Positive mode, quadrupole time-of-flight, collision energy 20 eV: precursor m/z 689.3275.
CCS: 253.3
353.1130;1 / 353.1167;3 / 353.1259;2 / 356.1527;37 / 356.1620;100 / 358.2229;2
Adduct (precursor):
[2M+Na]+
Empirical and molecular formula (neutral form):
C17H23N3O4
